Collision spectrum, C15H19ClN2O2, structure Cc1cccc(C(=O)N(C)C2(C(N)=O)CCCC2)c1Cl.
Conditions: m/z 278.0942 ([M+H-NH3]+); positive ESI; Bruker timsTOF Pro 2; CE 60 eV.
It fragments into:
125.0157 -- 100 C7H6Cl+
89.0387 -- 52 C7H5+
98.9999 -- 23
153.0109 -- 19 C8H6ClO+
90.0460 -- 17 C7H6+
